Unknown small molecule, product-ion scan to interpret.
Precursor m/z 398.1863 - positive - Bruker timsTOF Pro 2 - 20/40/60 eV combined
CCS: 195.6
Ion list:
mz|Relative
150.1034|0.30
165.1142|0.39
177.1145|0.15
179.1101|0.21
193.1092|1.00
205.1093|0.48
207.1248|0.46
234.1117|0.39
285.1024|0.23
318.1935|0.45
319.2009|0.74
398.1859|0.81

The [M+H]+ assignment implies a neutral mass of 398.1863 - 1.0073 = 397.1790 Da.
86 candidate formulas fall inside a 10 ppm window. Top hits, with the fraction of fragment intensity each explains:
C16H25FN7O2P -0.3 ppm, 100%
C17H25ClFN7O -0.7 ppm, 100%
C18H28F4NO2P -0.9 ppm, 100%
C17H27N5O4S +1.6 ppm, 100%
Equal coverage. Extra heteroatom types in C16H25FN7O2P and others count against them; C17H27N5O4S stands (+1.6 ppm, RDBE 7).
Product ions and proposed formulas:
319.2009 C16H25N5O2+, loss of CH3O2S
318.1935 C16H24N5O2+, loss of CH4O2S
207.1248 C10H15N4O+, loss of C7H13NO3S
205.1093 C10H13N4O+, loss of C7H15NO3S
193.1092 C9H13N4O+, loss of C8H15NO3S
165.1142 C8H13N4+, loss of C9H15NO4S
150.1034 C8H12N3+, loss of C9H16N2O4S
Bond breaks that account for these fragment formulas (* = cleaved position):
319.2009 *N(CC(=O)NCC1CCC1)C1CCCN(c2ccnn2C)C1=O
318.1935 *N(CC(=O)NCC1CCC1)C1CCCN(c2ccnn2C)C1=O
207.1248 *CN(*)C1CCCN(c2ccnn2C)C1=O
205.1093 *CN(*)C1CCCN(c2ccnn2C)C1=O
Solution: N-(cyclobutylmethyl)-2-{N-[1-(1-methyl-1H-pyrazol-5-yl)-2-oxopiperidin-3-yl]methanesulfonamido}acetamide (C17H27N5O4S), SMILES Cn1nccc1N1CCCC(N(CC(=O)NCC2CCC2)S(C)(=O)=O)C1=O.
